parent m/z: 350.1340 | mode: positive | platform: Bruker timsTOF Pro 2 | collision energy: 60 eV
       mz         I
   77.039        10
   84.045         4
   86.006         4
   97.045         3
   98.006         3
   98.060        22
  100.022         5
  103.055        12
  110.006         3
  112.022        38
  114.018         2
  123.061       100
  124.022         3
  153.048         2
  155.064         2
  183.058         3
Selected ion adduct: [M+H]+
Formula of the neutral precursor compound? C17H20FN3O2S
What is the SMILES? Cc1cc(CNC(=O)CN2CCOC(c3nccs3)C2)ccc1F
